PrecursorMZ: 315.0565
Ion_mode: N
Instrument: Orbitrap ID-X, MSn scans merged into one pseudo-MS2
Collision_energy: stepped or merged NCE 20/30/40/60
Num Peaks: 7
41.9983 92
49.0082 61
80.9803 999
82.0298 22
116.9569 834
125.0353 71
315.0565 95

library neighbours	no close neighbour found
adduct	[M-H]-
formula	C13H17ClN2O3S
precursor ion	C13H16ClN2O3S-
diagnostic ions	41.9983 = cyanate
groups	amide; methoxy; carbamate; piperidine; thiophene; aryl chloride
smiles	COC(=O)N1CCC(CNC(=O)c2ccc(Cl)s2)CC1
